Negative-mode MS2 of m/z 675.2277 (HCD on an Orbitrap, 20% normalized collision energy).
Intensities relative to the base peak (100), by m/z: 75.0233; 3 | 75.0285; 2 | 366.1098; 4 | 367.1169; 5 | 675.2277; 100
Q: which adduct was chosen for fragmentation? [M-H]-
MONOISOTOPIC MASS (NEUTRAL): 676.2367
Precursor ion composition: C33H39O15-
Determine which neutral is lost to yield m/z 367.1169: C12H20O9
MolecularFormula: C33H40O15
How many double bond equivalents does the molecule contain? 14
Biosynthetic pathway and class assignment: Shikimates and Phenylpropanoids / Flavonoids
Compound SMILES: COc1ccc(-c2oc3c(CC=C(C)C)c(O)cc(O)c3c(=O)c2OC2OC(C)C(O)C(O)C2OC2OC(CO)C(O)C(O)C2O)cc1
Assigned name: Sagittatoside A
Q: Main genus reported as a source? Epimedium
